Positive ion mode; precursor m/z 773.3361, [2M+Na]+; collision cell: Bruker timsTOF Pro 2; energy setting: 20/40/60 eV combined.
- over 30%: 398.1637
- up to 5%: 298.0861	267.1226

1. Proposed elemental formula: C18H25N5O2S
